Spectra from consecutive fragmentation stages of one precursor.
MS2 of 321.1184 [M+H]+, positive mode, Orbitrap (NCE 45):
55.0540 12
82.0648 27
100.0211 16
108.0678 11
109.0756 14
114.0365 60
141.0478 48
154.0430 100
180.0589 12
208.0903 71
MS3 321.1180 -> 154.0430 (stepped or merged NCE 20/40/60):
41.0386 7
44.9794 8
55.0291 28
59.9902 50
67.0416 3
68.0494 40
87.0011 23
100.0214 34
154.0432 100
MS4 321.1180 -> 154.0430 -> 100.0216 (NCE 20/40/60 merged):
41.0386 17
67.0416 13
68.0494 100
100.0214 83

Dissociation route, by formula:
C15H18FN4OS+ -(C9H10FNO)-> C6H8N3S+ -(C2H2N2)-> C4H6NS+
Q: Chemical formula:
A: C15H17FN4OS
Q: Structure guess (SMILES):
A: Fc1ccc(OCC2CCN(c3nc(C4CC4)ns3)C2)nc1
